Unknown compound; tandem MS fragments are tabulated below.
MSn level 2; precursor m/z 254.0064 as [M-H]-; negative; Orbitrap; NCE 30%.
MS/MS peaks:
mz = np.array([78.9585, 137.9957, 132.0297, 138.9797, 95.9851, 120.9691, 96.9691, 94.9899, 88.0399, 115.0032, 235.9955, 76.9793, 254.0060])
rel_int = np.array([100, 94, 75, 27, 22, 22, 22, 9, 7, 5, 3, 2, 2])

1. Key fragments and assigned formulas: 137.9957 C2H5NO4P-; 132.0297 C4H6NO4-; 120.9691 C2H2O4P-; 96.9691 H2O4P-; 78.9585 O3P-
2. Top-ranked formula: C6H10NO8P
3. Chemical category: Organic acids and derivatives > Carboxylic acids and derivatives > Amino acids, peptides, and analogues
4. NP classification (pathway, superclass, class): Amino acids and Peptides; Small peptides; Dipeptides
5. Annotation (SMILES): O=C(O)CC(NC(=O)CP(=O)(O)O)C(=O)O
6. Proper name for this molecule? Sparfosic acid
